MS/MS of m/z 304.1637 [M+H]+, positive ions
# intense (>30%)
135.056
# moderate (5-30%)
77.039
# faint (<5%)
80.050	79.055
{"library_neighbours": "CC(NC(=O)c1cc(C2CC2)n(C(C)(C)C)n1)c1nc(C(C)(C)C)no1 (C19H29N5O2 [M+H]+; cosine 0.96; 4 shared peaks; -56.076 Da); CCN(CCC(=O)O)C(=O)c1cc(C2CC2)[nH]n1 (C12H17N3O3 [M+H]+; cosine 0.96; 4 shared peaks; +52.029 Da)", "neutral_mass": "303.1558", "formula": "C14H20F3N3O", "smiles": "CC(C)(C)CC(NC(=O)c1cc(C2CC2)[nH]n1)C(F)(F)F", "name": "5-cyclopropyl-N-(1,1,1-trifluoro-4,4-dimethylpentan-2-yl)-1H-pyrazole-3-carboxamide", "instrument": "Bruker timsTOF Pro 2", "collision_energy": "40 eV", "ccs": "172.0"}
